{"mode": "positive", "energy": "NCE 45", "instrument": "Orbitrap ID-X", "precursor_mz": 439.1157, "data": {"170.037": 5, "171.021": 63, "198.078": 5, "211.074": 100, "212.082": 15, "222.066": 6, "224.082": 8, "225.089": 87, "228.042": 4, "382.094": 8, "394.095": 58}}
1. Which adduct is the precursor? [M+H]+
2. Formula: C22H19ClN4O4
3. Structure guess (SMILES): COc1cc(CNc2cccc(-c3nc4ncccc4o3)c2)cc(Cl)c1OCC(N)=O
